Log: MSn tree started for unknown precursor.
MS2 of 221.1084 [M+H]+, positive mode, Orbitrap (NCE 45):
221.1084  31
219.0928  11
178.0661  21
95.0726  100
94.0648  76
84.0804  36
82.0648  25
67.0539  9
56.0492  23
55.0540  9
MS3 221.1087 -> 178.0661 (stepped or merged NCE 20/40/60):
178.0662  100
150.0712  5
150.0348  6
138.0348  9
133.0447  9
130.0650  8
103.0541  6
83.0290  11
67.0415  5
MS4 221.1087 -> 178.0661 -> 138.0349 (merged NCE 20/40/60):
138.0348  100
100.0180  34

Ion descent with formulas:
C12H14FN2O+ -(C2H5N)-> C10H9FNO+ -(C3H4)-> C7H5FNO+
Q: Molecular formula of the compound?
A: C12H13FN2O
Q: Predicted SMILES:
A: c1cc(F)cc2onc(C3CCNCC3)c12
